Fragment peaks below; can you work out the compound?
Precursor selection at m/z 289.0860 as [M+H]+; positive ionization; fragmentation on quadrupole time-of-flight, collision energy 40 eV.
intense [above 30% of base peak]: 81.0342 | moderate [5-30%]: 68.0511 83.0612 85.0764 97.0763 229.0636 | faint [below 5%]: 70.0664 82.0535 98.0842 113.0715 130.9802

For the [M+H]+ case the neutral comes to 289.0860 - 1.0073 = 288.0787 Da.
formula_candidates=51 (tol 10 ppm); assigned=C11H16N2O5S; error=+2.5 ppm; rdbe=5
Here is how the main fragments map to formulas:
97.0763 C5H9N2+, loss of C6H8O5S
85.0764 C4H9N2+, loss of C7H8O5S
83.0612 C4H7N2+, loss of C7H10O5S
81.0342 C5H5O+, loss of C6H12N2O4S
68.0511 C4H6N+, loss of C7H11NO5S
Spectrum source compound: COCC(=O)N1CCN(S(=O)(=O)c2ccco2)CC1, C11H16N2O5S.
